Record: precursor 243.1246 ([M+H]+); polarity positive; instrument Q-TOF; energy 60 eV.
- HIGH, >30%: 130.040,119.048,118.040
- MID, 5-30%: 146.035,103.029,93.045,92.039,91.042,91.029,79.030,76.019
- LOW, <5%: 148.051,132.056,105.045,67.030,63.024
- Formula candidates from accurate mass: C5H16ClFN8 (+1.1 ppm), C13H14N4O (+2.3 ppm), C11H19N2O2P (-4.5 ppm); 13 CHNOPSFCl formulas within 10 ppm
- Which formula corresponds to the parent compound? C13H14N4O
- Precursor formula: C13H15N4O+
- Compound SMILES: O=C(c1cnn2ccncc12)N1CCC12CCC2
- Common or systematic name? 1-{pyrazolo[1,5-a]pyrazine-3-carbonyl}-1-azaspiro[3.3]heptane
